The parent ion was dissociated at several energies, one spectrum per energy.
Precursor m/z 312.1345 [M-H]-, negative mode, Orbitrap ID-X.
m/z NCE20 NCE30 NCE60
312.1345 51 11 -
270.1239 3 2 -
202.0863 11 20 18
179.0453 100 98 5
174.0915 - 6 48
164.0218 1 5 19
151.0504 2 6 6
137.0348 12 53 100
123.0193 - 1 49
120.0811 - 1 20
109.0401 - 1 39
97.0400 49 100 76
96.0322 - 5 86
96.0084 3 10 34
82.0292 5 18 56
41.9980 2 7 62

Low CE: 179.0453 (C8H7N2O3-) most intense. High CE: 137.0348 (C6H5N2O2-) most intense.
Which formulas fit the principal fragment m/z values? 202.0863 C12H12NO2-; 179.0453 C8H7N2O3-; 174.0915 C11H12NO-; 164.0218 C7H4N2O3-; 137.0348 C6H5N2O2-; 123.0193 C5H3N2O2-; 120.0811 C8H10N-; 109.0401 C5H5N2O-
Formula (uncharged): C17H19N3O3
Any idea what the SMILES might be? CCc1ccc(N2CC(C(=O)Nc3cc(C)on3)CC2=O)cc1
